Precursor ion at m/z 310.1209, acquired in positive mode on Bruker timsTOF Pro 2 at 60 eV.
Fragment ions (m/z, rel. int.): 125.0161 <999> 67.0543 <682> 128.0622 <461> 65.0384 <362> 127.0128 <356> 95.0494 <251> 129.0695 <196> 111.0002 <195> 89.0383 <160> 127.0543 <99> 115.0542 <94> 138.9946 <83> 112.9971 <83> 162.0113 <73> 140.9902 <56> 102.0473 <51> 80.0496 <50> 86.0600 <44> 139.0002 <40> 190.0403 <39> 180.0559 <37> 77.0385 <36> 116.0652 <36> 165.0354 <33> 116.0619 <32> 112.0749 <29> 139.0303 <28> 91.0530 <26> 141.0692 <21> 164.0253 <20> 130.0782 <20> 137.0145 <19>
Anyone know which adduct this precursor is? [M+H]+
Determine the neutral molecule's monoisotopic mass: 309.1132
The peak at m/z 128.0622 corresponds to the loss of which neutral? C6H13ClNO3
Deduce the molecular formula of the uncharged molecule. C16H20ClNO3
Which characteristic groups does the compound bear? amide, alcohol, benzene ring, pyrrolidine, aryl chloride
Output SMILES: CC1(O)CC(C(=O)N2CCC(O)C2c2ccc(Cl)cc2)C1
Any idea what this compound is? rac-(2R,3R)-2-(4-chlorophenyl)-1-(3-hydroxy-3-methylcyclobutanecarbonyl)pyrrolidin-3-ol
